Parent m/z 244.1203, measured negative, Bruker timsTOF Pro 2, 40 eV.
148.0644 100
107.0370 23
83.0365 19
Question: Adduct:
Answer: [M-H]-
Question: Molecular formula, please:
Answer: C12H15N5O
Question: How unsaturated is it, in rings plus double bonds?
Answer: 8
Question: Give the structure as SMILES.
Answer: Cc1cc(NC2C=CC(CO)C2)n2ncnc2n1
Question: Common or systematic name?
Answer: [(1R,4S)-4-({5-methyl-[1,2,4]triazolo[1,5-a]pyrimidin-7-yl}amino)cyclopent-2-en-1-yl]methanol
